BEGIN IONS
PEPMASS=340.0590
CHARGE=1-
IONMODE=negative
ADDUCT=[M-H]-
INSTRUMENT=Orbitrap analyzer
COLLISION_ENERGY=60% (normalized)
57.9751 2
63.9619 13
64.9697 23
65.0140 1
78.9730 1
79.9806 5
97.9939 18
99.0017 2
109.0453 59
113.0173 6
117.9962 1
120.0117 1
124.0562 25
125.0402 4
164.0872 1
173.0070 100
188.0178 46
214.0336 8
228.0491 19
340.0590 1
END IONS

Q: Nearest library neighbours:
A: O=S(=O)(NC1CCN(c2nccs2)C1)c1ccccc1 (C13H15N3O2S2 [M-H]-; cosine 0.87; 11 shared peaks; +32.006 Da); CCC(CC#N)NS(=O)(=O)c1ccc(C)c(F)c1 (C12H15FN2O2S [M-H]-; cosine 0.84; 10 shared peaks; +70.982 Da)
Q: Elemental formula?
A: C14H16FN3O2S2
Q: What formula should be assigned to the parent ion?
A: C14H15FN3O2S2-
Q: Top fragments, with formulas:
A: 113.0173 C4H5N2S-, 109.0453 C7H6F-, 97.9939 C3H2N2S-, 64.9697 HO2S-, 63.9619 O2S-
Q: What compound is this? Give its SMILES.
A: Cc1cc(S(=O)(=O)NC2CCN(c3nccs3)C2)ccc1F
